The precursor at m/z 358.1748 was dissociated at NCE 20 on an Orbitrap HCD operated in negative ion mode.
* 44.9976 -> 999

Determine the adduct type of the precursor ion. [M+HCOO]-. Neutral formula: C14H19N9. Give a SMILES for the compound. Cc1nnc2ccc(N3CC(N(C)CCn4ccnn4)C3)nn12.
